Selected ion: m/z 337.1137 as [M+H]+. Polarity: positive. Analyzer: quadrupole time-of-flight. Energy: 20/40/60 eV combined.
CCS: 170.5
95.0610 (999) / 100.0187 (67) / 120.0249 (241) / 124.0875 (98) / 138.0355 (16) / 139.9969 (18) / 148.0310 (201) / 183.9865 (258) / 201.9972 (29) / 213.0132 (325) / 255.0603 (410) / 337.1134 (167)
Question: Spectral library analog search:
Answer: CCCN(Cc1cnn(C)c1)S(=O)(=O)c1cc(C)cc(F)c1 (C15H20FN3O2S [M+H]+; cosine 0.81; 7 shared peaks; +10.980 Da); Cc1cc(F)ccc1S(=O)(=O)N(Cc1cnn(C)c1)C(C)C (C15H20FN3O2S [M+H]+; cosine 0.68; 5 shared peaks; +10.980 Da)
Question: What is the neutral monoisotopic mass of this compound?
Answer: 336.1056
Question: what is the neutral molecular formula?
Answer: C15H17FN4O2S
Question: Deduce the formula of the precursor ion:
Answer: C15H18FN4O2S+
Question: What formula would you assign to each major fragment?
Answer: 255.0603 C11H12FN2O2S+, 213.0132 C8H6FN2O2S+, 183.9865 C7H3FNO2S+, 120.0249 C7H3FN+, 100.0187 C7H2N+
Question: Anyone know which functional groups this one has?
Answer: nitrile; sulfonamide; benzene ring; pyrazole; aryl fluoride
Question: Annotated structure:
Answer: c1(C#N)c(F)cccc1S(=O)(=O)N(CCC)Cc1cnn(C)c1
